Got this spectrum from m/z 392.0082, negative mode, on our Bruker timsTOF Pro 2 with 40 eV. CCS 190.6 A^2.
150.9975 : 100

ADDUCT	[M-H]-
FORMULA	C16H16BrN3O2S
FRAGMENTS	150.9975 C6H3N2OS-
SMILES	Cc1ccc2c(c1Br)CN(C(=O)Nc1nc3c(s1)COCC3)C2
NAME	4-bromo-5-methyl-N-{4H,6H,7H-pyrano[4,3-d][1,3]thiazol-2-yl}-2,3-dihydro-1H-isoindole-2-carboxamide
